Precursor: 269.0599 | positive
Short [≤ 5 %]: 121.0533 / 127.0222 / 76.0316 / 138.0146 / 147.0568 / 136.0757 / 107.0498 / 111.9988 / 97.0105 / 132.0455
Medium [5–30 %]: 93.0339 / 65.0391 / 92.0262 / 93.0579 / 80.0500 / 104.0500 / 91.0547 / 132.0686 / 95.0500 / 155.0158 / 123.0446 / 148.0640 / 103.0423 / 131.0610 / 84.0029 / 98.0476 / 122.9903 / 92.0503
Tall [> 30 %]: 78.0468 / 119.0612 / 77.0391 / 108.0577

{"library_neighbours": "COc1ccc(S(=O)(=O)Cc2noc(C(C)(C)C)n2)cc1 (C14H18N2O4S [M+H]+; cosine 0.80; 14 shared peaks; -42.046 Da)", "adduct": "[M+H]+", "formula": "C11H12N2O4S", "fragments": "108.0577 C7H8O+; 93.0339 C6H5O+; 78.0468 C6H6+; 77.0391 C6H5+; 65.0391 C5H5+", "smiles": "COc1ccc(S(=O)(=O)Cc2noc(C)n2)cc1", "instrument": "Bruker timsTOF Pro 2", "collision_energy": "60 eV", "ccs": "157.8"}
